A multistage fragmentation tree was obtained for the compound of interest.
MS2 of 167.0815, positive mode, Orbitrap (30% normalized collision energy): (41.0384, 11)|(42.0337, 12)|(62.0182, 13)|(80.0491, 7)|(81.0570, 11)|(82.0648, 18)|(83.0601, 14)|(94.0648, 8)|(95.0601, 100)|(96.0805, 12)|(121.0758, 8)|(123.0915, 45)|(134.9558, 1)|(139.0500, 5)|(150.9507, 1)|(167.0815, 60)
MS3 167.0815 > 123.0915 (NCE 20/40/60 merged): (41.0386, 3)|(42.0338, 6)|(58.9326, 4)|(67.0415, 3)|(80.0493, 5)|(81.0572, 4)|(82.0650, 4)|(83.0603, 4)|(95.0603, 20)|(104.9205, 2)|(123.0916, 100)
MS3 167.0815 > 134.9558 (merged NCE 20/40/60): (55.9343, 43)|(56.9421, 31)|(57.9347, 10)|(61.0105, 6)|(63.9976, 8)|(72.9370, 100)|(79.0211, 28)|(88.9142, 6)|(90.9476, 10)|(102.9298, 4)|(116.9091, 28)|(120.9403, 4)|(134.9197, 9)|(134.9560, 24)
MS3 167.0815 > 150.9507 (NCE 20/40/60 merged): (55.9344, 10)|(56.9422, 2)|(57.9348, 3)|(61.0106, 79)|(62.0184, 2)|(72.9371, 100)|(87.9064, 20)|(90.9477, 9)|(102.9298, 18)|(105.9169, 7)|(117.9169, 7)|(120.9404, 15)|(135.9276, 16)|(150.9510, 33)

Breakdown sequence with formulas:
C8H11N2O2+ -(CO2)-> C7H11N2+
{"adduct": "[M+H]+", "formula": "C8H10N2O2", "smiles": "n1cc(C2CC2)c(C(=O)O)n1C"}
